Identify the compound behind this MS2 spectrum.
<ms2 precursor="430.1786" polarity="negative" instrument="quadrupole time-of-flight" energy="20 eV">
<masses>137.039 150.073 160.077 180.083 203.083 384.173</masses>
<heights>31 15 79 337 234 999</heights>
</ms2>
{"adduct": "[M+HCOO]-", "formula": "C21H24FN3O3", "smiles": "O=C(NCc1ccnc(OCC2CC2)c1)N1CCOC(c2ccc(F)cc2)C1", "name": "N-{[2-(cyclopropylmethoxy)pyridin-4-yl]methyl}-2-(4-fluorophenyl)morpholine-4-carboxamide"}
